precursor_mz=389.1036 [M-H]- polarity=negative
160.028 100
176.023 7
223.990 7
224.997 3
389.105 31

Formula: C16H18N6O4S. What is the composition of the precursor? C16H17N6O4S-. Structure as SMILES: Cn1ccnc1C1CNCCN1S(=O)(=O)c1ccc2[nH]c(=O)[nH]c(=O)c2c1. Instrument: Bruker timsTOF Pro 2. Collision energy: 40 eV. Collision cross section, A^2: 183.8.
